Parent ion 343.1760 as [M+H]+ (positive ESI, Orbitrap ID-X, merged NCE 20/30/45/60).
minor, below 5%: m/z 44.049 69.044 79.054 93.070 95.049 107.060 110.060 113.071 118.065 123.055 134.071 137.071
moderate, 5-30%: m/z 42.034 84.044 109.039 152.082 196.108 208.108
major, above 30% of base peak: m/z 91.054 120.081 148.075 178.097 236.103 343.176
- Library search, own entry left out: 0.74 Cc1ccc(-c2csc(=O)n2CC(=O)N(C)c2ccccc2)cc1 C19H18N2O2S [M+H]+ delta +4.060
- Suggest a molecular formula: C18H22N4O3
- How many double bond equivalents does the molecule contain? 10
- What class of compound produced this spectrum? Anilides
- Which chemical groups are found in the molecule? amide, benzene ring, morpholine, pyrimidine
- Annotated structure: Cc1cc(=O)n(CC(=O)N(C)c2ccccc2)c(N2CCOCC2)n1
- Exam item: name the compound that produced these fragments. N-METHYL-2-[4-METHYL-2-(MORPHOLIN-4-YL)-6-OXO-1,6-DIHYDROPYRIMIDIN-1-YL]-N-PHENYLACETAMIDE
